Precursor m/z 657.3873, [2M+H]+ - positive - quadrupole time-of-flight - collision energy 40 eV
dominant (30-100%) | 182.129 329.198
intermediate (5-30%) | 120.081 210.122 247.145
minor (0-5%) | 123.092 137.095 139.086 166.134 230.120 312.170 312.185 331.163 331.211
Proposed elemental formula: C18H24N4O2
Identify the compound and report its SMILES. Cn1cc(C2(C)CN(C(=O)C(N)Cc3ccccc3)CCO2)cn1
